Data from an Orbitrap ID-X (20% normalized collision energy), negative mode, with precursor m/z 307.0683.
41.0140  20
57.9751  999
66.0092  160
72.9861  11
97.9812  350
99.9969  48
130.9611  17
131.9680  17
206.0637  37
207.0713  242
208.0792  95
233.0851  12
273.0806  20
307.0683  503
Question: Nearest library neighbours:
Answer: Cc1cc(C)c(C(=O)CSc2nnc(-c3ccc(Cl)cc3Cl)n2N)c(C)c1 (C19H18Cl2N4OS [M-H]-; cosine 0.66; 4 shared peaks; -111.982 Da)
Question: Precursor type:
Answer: [M-H]-
Question: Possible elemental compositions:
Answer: C10H14F2N4O3S (+0.4 ppm), C8H16F4N4S2 (+1.1 ppm), C12H18ClFN2O2S (-1.9 ppm), C13H16N4OS2 (-3.2 ppm); 34 CHNOPSFCl formulas within 5 ppm
Question: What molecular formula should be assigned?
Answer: C13H16N4OS2
Question: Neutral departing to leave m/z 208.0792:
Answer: C2HN3S
Question: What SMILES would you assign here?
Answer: n1nc(N)sc1SCC(=O)Nc1c(C)cccc1CC
